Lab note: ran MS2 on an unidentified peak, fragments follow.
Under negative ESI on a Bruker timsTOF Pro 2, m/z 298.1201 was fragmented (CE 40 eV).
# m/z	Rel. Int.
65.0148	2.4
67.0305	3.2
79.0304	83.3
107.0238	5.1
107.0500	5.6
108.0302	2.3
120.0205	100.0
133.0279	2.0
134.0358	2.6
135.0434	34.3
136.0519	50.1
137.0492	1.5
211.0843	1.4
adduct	[M-H]-
formula	C16H17N3O3
smiles	Cc1ccc(C)c(CN(C)C(=O)c2cnc(C(=O)O)cn2)c1
